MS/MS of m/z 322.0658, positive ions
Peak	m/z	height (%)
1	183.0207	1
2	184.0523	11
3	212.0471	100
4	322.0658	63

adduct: [M+H]+
candidate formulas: C11H17Cl2N5S (+1.1 ppm), C16H16ClNO2S (-1.6 ppm), C9H12F5N3O2S (+4.6 ppm); 36 CHNOPSFCl formulas within 5 ppm
formula: C16H16ClNO2S
fragments: 212.0471 C10H11ClNO2+, 184.0523 C9H11ClNO+
name: clopidogrel
smiles: COC(=O)C(c1ccccc1Cl)N1CCc2sccc2C1
instrument: Orbitrap ID-X
collision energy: 15% (normalized)
